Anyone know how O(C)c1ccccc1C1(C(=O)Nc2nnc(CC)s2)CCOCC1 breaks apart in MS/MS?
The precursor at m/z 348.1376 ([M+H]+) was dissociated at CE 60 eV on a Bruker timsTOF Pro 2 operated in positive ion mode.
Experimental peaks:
91.055 74 C7H7+
105.070 34 C8H9+
115.055 65 C9H7+
121.065 31 C8H9O+
128.062 42 C10H8+
131.049 63 C9H7O+
141.070 29 C11H9+
158.073 100
CCS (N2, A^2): 181.8
